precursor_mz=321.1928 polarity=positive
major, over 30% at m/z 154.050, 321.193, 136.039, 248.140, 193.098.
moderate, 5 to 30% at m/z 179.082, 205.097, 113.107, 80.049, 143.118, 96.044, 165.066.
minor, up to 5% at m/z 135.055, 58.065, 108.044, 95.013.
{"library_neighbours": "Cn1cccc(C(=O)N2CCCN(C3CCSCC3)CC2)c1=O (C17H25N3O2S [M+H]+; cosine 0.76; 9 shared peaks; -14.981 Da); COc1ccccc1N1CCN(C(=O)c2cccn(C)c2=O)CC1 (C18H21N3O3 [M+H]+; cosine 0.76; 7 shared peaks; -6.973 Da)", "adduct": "[M+H]+", "neutral_mass": "320.1848", "formula": "C16H24N4O3", "rdbe": "7", "smiles": "CCNC(=O)CN1CCCN(C(=O)c2cccn(C)c2=O)CC1", "instrument": "Orbitrap ID-X", "collision_energy": "NCE 20/30/60 merged"}
